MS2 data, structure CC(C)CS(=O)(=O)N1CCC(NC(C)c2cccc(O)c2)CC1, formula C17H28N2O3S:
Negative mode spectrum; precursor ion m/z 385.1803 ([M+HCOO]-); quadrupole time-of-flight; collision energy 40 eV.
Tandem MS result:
1) 119.0508		2
2) 120.0570		3
3) 121.0323		5
4) 134.0605		4
5) 162.0922		4
6) 203.1191		7
7) 219.1506		49
8) 339.1763		100
CCS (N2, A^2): 187.6
